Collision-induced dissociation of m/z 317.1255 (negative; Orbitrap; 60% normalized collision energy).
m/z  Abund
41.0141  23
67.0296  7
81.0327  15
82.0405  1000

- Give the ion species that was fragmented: [M-H]-
- Which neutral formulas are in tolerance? C15H18N4O4 (-0.1 ppm), C11H22F3N2O3P (+2.4 ppm), C8H24ClN6O3P (-2.6 ppm), C16H19FN4S (+4.2 ppm), C11H25F2N2O2PS (-4.6 ppm); 23 CHNOPSFCl formulas within 5 ppm
- Based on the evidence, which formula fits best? C15H18N4O4
- Main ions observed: 82.0405 C3H4N3-
- SMILES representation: COc1cc(OC)cc(C(C(=O)O)N2CCn3ncnc3C2)c1
